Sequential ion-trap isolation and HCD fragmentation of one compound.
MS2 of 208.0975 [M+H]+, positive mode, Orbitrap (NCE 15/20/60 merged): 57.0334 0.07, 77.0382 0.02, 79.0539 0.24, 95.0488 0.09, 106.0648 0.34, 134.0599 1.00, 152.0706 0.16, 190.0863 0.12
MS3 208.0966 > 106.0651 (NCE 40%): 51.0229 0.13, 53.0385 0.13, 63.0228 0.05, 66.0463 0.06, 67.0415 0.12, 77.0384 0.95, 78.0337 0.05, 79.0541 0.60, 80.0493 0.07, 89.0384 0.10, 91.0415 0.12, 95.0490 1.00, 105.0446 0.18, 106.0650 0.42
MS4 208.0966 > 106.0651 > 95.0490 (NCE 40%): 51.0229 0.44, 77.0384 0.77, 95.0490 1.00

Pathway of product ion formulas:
C11H14NO3+ -(C4H6O3)-> C7H8N+
Neutral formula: C11H13NO3. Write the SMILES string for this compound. CCC(=O)Nc1ccc(C)cc1C(=O)O.
